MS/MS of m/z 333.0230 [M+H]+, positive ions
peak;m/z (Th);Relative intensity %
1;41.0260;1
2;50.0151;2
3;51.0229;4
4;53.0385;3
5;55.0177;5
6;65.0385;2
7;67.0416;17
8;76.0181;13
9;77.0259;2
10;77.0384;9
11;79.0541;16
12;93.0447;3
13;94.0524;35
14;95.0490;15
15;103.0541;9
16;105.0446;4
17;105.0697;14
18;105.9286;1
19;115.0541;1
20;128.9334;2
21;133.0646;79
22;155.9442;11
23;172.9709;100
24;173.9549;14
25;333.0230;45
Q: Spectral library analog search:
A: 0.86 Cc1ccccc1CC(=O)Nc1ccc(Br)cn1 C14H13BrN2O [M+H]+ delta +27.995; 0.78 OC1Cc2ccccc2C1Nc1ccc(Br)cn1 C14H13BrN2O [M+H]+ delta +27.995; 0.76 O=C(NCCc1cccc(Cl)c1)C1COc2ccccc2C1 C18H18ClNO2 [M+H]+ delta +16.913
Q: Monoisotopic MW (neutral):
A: 332.0160
Q: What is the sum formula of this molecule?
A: C15H13BrN2O2
Q: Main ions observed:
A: 172.9709 C5H6BrN2+, 133.0646 C9H9O+, 94.0524 C5H6N2+
Q: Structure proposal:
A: c1cc(NC(=O)Cc2ccc3c(c2)CCO3)ncc1Br
Q: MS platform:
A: Orbitrap ID-X, MSn scans merged into one pseudo-MS2
Q: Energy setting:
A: merged NCE 20/30/40/60
